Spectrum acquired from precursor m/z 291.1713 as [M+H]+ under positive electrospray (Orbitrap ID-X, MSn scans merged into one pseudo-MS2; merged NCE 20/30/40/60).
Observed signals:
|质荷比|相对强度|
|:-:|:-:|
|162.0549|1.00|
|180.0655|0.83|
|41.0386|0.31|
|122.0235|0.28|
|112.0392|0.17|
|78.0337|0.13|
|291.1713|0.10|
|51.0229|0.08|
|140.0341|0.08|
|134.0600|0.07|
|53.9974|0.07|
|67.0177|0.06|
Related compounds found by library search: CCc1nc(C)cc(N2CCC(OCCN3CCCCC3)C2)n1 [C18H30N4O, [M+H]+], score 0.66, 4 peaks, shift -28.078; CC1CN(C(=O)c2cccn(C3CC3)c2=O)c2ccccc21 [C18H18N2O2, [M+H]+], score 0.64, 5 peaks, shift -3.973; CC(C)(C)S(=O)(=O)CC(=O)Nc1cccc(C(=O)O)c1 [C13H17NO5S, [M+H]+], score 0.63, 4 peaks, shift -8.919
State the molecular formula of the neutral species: C16H22N2O3
Identify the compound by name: 1-cyclopropyl-3-(2,3,6-trimethylmorpholine-4-carbonyl)-1,2-dihydropyridin-2-one
Structure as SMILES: CC1CN(C(=O)c2cccn(C3CC3)c2=O)C(C)C(C)O1
